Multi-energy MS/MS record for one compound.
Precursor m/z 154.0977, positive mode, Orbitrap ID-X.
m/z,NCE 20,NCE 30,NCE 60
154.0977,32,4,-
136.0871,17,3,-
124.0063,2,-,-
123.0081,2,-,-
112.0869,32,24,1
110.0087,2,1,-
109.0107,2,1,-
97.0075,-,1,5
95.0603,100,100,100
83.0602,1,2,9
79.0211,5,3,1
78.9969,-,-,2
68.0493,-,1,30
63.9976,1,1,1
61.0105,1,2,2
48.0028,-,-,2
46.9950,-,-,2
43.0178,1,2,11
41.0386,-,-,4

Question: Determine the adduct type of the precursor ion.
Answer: [M+H]+
Question: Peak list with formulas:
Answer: 136.0871 C7H10N3+; 112.0869 C5H10N3+; 95.0603 C5H7N2+; 68.0493 C4H6N+; 43.0178 C2H3O+
Question: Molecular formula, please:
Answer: C7H11N3O
Question: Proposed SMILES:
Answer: CC(=O)NCCc1cnc[nH]1
Question: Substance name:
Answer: N-Acetylhistamine
